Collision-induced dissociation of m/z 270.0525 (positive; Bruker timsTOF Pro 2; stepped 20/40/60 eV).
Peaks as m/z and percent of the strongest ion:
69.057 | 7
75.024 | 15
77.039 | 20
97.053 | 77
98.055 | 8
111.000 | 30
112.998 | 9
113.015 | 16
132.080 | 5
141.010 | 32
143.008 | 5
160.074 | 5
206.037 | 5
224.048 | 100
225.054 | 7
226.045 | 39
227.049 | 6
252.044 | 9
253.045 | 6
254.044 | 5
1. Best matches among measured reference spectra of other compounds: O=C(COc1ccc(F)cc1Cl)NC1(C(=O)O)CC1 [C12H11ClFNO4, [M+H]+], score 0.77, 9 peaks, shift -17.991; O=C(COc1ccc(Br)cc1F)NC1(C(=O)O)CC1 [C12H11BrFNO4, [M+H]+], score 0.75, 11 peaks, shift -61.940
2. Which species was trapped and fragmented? [M+H]+
3. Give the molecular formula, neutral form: C12H12ClNO4
4. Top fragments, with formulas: 224.048 C11H11ClNO2+; 141.010 C7H6ClO+; 97.053 C5H7NO+
5. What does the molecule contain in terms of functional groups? carboxylic acid, amide, benzene ring, aryl chloride
6. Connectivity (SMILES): c1(Cl)ccccc1OCC(=O)NC1(C(=O)O)CC1
